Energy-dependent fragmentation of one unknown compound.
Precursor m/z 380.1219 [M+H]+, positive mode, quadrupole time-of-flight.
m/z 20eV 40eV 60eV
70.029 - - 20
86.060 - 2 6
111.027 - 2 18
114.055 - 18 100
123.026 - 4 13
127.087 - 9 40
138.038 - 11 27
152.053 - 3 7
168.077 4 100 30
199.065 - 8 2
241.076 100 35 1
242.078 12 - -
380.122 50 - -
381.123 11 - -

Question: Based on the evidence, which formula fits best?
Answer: C16H21N5O2S2
Question: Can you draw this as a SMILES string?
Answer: C1COCCN1c1nnc(SCC(=O)N2CCc3sccc3C2)n1C
